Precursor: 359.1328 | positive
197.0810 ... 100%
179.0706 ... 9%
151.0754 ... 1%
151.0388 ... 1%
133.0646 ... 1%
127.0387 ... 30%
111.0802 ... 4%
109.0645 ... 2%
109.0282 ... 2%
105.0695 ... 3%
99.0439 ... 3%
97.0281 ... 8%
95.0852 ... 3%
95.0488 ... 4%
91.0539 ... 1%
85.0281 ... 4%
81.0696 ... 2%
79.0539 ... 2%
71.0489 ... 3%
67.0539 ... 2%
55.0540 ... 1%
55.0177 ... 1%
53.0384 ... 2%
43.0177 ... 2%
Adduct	[M+H]+
Formula	C16H22O9
Smiles	C=CC1C(OC2OC(CO)C(O)C(O)C2O)OC=C2C(=O)OCCC21
Name	Sweroside
Reported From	Swertia japonica, Lonicera japonica, Gentiana lutea, Swertia punicea and others
Instrument	Orbitrap ID-X
Collision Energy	NCE 15/20/60 merged
